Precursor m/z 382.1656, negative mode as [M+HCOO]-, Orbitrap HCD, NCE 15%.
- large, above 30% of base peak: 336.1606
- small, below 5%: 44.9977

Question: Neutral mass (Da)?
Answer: 337.1678
Question: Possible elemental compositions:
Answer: C21H23NO3 (-1.2 ppm), C16H24ClN5O (+1.4 ppm), C14H20FN7O2 (+3.4 ppm), C18H24FNO4 (-4.6 ppm), C14H28FN3OS2 (+4.8 ppm); 20 CHNOPSFCl formulas within 5 ppm
Question: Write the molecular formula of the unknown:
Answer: C21H23NO3
Question: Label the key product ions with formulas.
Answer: 336.1606 C21H22NO3-
Question: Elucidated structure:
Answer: COc1cccc(C2(NC(=O)C3CCCc4c(O)cccc43)CC2)c1
